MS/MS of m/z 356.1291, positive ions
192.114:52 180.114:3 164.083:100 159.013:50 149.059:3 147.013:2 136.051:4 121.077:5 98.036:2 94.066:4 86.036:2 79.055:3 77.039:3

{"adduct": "[M+H]+", "candidate_formulas": "C15H19ClFN5O2 (+2.0 ppm), C14H24Cl2FN3O2 (-3.2 ppm), C9H19F5N5O2P (+6.1 ppm); 79 CHNOPSFCl formulas within 10 ppm", "formula": "C15H19ClFN5O2", "fragments": "159.013 C6H5ClFN2+", "smiles": "CCn1c(C2CC(O)C(CNc3ncc(Cl)cc3F)C2)n[nH]c1=O", "instrument": "Bruker timsTOF Pro 2", "collision_energy": "40 eV", "ccs": "186.7"}
